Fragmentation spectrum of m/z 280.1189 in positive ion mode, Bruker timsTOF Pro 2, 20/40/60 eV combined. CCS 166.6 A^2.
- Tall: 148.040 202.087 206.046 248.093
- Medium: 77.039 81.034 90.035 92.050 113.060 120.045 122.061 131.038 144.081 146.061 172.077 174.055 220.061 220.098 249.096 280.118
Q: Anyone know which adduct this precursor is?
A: [M+H]+
Q: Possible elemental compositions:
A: C15H21NS2 (+0.3 ppm), C14H17NO5 (+3.4 ppm), C9H18ClN5O3 (+6.5 ppm), C9H17F4NO4 (+8.1 ppm); 20 CHNOPSFCl formulas within 10 ppm
Q: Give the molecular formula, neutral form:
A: C14H17NO5
Q: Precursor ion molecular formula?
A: C14H18NO5+
Q: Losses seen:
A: CH4O (methanol) to 248.093
Q: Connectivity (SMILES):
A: COC1CC(C(=O)Nc2cccc(OCC(=O)O)c2)C1
Q: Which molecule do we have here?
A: 2-[3-(3-methoxycyclobutaneamido)phenoxy]acetic acid
